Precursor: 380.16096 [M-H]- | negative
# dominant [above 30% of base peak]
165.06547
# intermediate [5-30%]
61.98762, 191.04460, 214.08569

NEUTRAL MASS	381.1689
FORMULA	C21H23N3O4
PRECURSOR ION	C21H22N3O4-
FRAGMENTS	214.08569 C13H12NO2-, 165.06547 C8H9N2O2-
SMILES	COc1ccc(C2C(C(=O)NCc3ccncc3)OCC(=O)N2C2CC2)cc1
INSTRUMENT	Orbitrap ID-X
COLLISION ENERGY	NCE 15
